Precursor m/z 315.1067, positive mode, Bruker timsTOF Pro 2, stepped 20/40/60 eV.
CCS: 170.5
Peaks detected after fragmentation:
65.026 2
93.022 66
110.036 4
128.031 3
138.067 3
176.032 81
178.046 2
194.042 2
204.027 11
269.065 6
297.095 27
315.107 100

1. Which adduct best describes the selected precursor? [M+H]+
2. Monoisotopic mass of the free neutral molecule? 314.0991
3. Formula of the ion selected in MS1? C13H14F3N4O2+
4. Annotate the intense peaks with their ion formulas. 297.095 C13H12F3N4O+; 269.065 C11H8F3N4O+; 204.027 C8H5F3NO2+; 176.032 C7H5F3NO+; 138.067 C6H8N3O+
5. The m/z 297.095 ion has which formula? C13H12F3N4O+
6. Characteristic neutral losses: H2O (water) to 297.095
7. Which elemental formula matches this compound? C13H13F3N4O2
8. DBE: 8
9. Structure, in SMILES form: n1(CC)cc(NC(=O)c2cccc(OCC(F)(F)F)n2)cn1
